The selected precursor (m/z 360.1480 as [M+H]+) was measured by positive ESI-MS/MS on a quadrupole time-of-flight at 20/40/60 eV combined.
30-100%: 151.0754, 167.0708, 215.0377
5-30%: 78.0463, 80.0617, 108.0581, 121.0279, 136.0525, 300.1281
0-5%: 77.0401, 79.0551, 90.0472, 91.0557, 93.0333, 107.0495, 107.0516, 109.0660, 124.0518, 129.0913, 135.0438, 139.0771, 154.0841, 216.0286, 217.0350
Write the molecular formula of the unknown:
C16H25NO6S
Canonical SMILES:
CCCC(C)(NS(=O)(=O)c1cc(OC)c(OC)cc1C)C(=O)OC
